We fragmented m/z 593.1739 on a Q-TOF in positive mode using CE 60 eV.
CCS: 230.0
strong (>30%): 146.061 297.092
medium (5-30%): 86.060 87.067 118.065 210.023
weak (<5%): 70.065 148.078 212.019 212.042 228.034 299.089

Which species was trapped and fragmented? [2M+H]+
Elemental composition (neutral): C13H16N2O4S
Main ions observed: 210.023 C9H8NO3S+, 146.061 C9H8NO+, 118.065 C8H8N+, 86.060 C4H8NO+
Groups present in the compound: lactam, sulfonamide, benzene ring, morpholine
Structure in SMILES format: c1cc(S(=O)(=O)N2CCOCC2)cc2c1CCNC2=O
